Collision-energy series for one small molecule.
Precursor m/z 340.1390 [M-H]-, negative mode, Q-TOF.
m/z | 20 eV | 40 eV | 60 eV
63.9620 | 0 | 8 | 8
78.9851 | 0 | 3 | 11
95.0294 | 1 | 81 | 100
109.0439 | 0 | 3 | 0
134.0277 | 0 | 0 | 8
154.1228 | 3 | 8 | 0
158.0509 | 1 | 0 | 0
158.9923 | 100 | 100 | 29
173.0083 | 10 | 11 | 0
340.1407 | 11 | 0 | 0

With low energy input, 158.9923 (C6H4FO2S-) is the prominent product ion; with high energy input, 95.0294 (C6H4F-) is.
{"fragments": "173.0083 C7H6FO2S-; 158.9923 C6H4FO2S-; 95.0294 C6H4F-; 78.9851 CH3O2S-", "formula": "C17H24FNO3S", "smiles": "CC1(C)CCC(C(=O)NCCS(=O)(=O)c2ccc(F)cc2)CC1"}
